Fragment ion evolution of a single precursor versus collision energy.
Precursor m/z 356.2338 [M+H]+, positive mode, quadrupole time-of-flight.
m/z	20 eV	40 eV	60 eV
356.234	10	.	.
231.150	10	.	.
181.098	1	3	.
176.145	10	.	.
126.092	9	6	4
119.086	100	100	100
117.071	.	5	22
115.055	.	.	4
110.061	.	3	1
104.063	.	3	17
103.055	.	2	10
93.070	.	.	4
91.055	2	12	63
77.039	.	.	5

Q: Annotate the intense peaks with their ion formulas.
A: 231.150 C14H19N2O+; 119.086 C9H11+; 117.071 C9H9+; 104.063 C8H8+; 103.055 C8H7+; 91.055 C7H7+
Q: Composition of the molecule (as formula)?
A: C21H29N3O2
Q: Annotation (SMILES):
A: CCc1ccc(CN(C(=O)NCc2c(CC)noc2CC)C2CC2)cc1
